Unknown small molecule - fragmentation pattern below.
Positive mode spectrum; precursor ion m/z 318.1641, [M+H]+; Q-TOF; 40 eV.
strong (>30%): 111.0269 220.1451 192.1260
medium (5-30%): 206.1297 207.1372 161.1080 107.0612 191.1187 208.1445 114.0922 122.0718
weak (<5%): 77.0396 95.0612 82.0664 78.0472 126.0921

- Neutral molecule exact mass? 317.1562
- Any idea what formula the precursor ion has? C17H24N3OS+
- Major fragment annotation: 220.1451 C12H18N3O+; 207.1372 C11H17N3O+; 206.1297 C11H16N3O+; 192.1260 C11H16N2O+; 191.1187 C11H15N2O+; 161.1080 C10H13N2+; 111.0269 C6H7S+; 107.0612 C6H7N2+
- What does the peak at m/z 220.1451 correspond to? C12H18N3O+
- Neutral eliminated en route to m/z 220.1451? C5H6S
- what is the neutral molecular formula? C17H23N3OS
- Determine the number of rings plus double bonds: 8
- Functional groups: alcohol, aniline nitrogen, pyridine, piperidine, thiophene
- Structure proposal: Cc1ccc(CNc2ccc(N3CCC(CO)CC3)cn2)s1
